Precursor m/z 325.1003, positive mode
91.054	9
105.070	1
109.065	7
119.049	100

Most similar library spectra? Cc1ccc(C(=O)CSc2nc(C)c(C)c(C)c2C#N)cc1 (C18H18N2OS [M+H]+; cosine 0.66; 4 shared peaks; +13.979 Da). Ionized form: [M+H]+. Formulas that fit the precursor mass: C18H16N2O2S (-0.7 ppm), C13H19F3N2S2 (-3.6 ppm), C19H17O3P (+4.6 ppm); 36 CHNOPSFCl formulas within 5 ppm. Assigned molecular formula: C18H16N2O2S. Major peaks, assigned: 119.049 C8H7O+; 109.065 C7H9O+; 91.054 C7H7+. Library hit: 4-methyl-N-[4-(phenoxymethyl)-1,3-thiazol-2-yl]benzamide. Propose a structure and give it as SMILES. Cc1ccc(C(=O)Nc2nc(COc3ccccc3)cs2)cc1. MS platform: Orbitrap ID-X. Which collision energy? NCE 60%.
